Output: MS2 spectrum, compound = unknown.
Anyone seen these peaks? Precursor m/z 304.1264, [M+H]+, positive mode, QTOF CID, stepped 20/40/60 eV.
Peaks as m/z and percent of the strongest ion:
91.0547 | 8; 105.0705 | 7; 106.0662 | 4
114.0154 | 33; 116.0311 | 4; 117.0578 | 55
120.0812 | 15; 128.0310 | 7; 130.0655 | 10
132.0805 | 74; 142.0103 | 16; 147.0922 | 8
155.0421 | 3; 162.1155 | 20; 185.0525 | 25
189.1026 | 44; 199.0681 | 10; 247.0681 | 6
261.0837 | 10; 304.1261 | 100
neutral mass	303.1183
precursor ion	C16H16F2N3O+
fragments	189.1026 C11H13N2O+; 132.0805 C9H10N+; 117.0578 C8H7N+
diagnostic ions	91.0547 = benzyl/tropylium
formula	C16H15F2N3O
rdbe	10
groups	amide; tertiary amine; benzene ring; pyridine; aryl fluoride
smiles	O=C(c1ncc(F)cc1F)N1CCN(C)Cc2ccccc21
